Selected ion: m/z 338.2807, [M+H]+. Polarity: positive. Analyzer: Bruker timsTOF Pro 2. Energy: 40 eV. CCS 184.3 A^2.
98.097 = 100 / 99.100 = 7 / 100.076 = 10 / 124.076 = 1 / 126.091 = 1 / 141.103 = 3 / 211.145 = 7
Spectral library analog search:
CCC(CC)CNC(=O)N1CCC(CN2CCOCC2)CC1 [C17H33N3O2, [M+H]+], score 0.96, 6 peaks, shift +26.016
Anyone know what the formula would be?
C19H35N3O2
Peak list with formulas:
211.145 C11H19N2O2+; 100.076 C5H10NO+; 98.097 C6H12N+
Are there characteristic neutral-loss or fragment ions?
100.076 = methylene-morpholinium
Connectivity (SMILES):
O=C(NC1CCCCCCC1)N1CCC(CN2CCOCC2)CC1
